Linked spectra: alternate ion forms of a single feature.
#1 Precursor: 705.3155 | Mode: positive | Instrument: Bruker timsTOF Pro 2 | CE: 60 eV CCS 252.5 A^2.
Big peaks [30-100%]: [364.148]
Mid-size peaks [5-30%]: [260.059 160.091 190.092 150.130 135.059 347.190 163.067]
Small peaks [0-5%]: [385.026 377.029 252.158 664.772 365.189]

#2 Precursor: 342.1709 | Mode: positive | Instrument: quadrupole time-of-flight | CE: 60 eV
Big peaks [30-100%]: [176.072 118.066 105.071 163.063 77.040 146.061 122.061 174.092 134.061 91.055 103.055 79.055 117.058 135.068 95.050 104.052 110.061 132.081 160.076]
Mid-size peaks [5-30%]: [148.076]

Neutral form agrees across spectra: 341.1631 from 705.3155 as [2M+Na]+, 341.1636 from 342.1709 as [M+H]+.
1. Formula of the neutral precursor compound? C20H23NO4
2. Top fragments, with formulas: from the [M+H]+ precursor, 176.072 C10H10NO2+; 163.063 C9H9NO2+; 118.066 C8H8N+; 105.071 C8H9+; 77.040 C6H5+
3. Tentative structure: CCc1cccc(OCC(O)COc2ccc3c(c2)NC(=O)CC3)c1
